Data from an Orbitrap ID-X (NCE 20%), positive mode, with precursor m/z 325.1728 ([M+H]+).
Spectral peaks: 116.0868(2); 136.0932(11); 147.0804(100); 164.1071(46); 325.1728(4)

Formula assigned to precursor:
C17H23F2N2O2+
Product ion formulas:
164.1071 C10H14NO+, 147.0804 C10H11O+, 136.0932 C6H12F2N+
Which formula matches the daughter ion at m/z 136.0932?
C6H12F2N+
Which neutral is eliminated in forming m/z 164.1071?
C7H9F2NO
Elemental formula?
C17H22F2N2O2
Give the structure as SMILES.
O=C(NCC1CCOc2ccccc21)NC1CCC(F)(F)CC1
